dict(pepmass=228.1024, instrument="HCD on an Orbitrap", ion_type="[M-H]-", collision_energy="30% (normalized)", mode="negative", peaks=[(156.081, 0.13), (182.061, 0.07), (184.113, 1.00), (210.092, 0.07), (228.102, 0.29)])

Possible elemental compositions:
C9H16ClN5 (+1.1 ppm), C14H15NO2 (-2.6 ppm), C9H15F4NO (+3.1 ppm), C5H17FN5O2P (-3.1 ppm), C6H17ClFN5O (-3.9 ppm); 6 CHNOPSFCl formulas within 5 ppm
Formula:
C14H15NO2
Which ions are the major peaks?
184.113 C13H14N-; 182.061 C12H8NO-; 156.081 C11H10N-
Identify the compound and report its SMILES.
O=C(O)CC1CCCc2c1[nH]c1ccccc21
